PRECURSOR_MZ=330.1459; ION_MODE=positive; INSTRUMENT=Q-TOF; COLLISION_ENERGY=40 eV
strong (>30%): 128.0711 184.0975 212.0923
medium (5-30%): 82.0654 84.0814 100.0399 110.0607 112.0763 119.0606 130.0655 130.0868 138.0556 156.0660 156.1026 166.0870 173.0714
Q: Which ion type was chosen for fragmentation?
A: [M+H]+
Q: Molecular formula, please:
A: C17H19N3O4
Q: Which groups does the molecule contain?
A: carboxylic acid; amide; benzene ring; piperidine
Q: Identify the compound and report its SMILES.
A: O=C(O)C1CCN(C(=O)CCc2nc(-c3ccccc3)no2)CC1
